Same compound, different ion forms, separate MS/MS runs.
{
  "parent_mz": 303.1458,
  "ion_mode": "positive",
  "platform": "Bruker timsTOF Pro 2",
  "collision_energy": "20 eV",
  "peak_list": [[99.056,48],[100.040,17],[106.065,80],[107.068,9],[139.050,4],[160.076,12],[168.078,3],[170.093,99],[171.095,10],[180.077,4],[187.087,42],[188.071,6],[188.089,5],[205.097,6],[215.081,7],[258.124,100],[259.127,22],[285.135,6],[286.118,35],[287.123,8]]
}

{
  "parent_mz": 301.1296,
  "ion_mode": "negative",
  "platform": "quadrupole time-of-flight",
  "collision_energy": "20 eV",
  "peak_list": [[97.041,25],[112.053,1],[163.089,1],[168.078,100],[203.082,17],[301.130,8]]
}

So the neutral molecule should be 302.1385 from 303.1458 as [M+H]+, 302.1369 from 301.1296 as [M-H]-.
What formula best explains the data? C15H18N4O3. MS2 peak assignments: from the [M-H]- precursor, 203.082 C11H11N2O2-; 168.078 C7H10N3O2-; 97.041 C4H5N2O-. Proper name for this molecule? 2-amino-N-methyl-N-{[(5-methyl-1,2-oxazol-3-yl)carbamoyl]methyl}-2-phenylacetamide. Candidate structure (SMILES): c1cccc(C(N)C(=O)N(C)CC(=O)Nc2cc(C)on2)c1.
